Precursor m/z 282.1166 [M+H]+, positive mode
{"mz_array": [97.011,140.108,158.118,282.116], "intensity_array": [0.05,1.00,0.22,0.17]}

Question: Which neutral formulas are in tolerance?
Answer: C7H19N7OS2 (+0.3 ppm), C14H19NO3S (+2.7 ppm), C9H20ClN5OS (+5.7 ppm), C15H12FN5 (+5.9 ppm), C8H20N5O2PS (+6.4 ppm); 19 CHNOPSFCl formulas within 10 ppm
Question: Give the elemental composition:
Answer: C14H19NO3S
Question: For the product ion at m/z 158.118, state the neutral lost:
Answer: C6H4OS
Question: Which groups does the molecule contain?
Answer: carboxylic acid; amide; piperidine; thiophene
Question: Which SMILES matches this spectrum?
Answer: O=C(O)CCC1CCCCN1C(=O)Cc1ccsc1
Question: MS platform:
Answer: Bruker timsTOF Pro 2
Question: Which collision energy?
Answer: 20 eV
Question: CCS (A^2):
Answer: 161.3
